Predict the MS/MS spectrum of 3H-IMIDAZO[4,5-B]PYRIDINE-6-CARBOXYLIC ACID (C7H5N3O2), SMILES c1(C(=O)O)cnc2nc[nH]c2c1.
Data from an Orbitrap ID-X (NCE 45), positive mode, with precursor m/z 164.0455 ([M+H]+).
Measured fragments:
s [30-100%]: 118.0399 [C6H4N3+]; 120.0555 [C6H6N3+]; 136.0505 [C6H6N3O+]; 164.0454 [C7H6N3O2+]. m [5-30%]: 93.0446; 96.0442; 103.0290 [C6H3N2+]; 121.0395; 136.0393. w [0-5%]: 68.0494; 94.0286; 119.0476 [C6H5N3+].
